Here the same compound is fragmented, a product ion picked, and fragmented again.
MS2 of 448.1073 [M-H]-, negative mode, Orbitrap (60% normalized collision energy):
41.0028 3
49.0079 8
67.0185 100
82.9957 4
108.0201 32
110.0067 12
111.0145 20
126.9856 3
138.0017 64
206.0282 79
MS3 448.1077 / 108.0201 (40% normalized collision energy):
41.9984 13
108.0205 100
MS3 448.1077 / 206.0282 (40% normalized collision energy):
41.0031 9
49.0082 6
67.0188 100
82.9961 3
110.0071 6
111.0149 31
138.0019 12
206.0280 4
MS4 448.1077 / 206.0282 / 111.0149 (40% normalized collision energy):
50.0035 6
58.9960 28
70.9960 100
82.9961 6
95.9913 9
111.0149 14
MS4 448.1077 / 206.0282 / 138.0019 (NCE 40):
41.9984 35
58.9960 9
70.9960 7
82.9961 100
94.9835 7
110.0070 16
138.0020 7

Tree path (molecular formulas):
C22H18N5O4S-, minus C18H16N2O3S gives C4H2N3O-
C22H18N5O4S-, minus C12H10N4O2 gives C10H8NO2S-, minus C5H3O2 gives C5H5NS-
C22H18N5O4S-, minus C12H10N4O2 gives C10H8NO2S-, minus C4H4O gives C6H4NOS-
Formula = C22H19N5O4S
Smiles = Cc1cc(NC(=O)c2ccco2)sc1C(=O)NC(C(=O)Nc1cn[nH]c1)c1ccccc1
